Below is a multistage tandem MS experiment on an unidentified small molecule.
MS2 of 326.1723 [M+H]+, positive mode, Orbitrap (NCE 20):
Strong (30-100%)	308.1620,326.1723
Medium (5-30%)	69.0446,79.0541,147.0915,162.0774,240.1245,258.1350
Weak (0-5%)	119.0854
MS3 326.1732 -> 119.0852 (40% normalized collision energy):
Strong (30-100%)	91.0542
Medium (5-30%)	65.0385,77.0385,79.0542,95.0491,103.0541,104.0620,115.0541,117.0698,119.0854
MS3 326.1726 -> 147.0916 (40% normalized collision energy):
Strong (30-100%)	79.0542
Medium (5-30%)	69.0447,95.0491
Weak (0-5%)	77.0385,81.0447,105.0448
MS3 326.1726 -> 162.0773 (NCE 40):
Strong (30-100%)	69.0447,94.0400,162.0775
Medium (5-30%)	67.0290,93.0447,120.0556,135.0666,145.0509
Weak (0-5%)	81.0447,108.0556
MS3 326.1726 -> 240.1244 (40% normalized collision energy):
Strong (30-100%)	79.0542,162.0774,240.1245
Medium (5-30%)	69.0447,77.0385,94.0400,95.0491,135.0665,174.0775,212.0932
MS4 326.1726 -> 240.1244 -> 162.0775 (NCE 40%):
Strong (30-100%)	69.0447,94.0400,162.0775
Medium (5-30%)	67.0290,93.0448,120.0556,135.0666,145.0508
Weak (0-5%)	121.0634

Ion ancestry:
C16H20N7O+ -(C7H9N5O)-> C9H11N2+
C16H20N7O+ -(C9H12N2O)-> C7H8N5+
C16H20N7O+ -(C3H6N2O)-> C13H14N5+ -(C6H6)-> C7H8N5+
Formula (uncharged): C16H19N7O
Compound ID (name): rac-(1R,2R)-2-{[4-(1H-imidazol-1-yl)pyrimidin-2-yl]amino}-4-[(1H-pyrazol-1-yl)methyl]cyclopentan-1-ol
Structure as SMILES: OC1CC(Cn2cccn2)CC1Nc1nccc(-n2ccnc2)n1
